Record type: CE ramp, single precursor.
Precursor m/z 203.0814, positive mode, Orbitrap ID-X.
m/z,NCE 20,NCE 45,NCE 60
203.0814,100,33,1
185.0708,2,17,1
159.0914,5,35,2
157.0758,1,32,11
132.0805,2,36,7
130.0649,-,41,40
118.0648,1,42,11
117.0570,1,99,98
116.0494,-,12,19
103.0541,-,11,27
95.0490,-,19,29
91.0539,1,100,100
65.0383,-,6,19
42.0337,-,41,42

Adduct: [M+H]+
Fragments: 185.0708 C11H9N2O+, 159.0914 C10H11N2+, 157.0758 C10H9N2+, 95.0490 C6H7O+
Formula: C11H10N2O2
Name: 3-(1-methyl-1H-pyrazol-4-yl)benzoic acid
Smiles: n1cc(-c2cccc(C(=O)O)c2)cn1C
